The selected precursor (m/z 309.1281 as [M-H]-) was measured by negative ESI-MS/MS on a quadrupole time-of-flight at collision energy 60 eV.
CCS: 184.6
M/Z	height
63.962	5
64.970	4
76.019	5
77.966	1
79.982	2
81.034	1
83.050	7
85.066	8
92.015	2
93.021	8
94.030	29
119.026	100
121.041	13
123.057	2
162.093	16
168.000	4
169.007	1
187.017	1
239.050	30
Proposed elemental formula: C15H22N2O3S
Which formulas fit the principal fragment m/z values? 239.050 C10H11N2O3S-, 162.093 C10H12NO-, 121.041 C6H5N2O-, 119.026 C6H3N2O-, 94.030 C5H4NO-, 93.021 C5H3NO-, 85.066 C5H9O-, 83.050 C5H7O-
Hydrogen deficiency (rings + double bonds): 6
What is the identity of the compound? N-{[6-(cyclopentyloxy)pyridin-3-yl]methyl}-1-methylcyclopropane-1-sulfonamide
Output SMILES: CC1(S(=O)(=O)NCc2ccc(OC3CCCC3)nc2)CC1
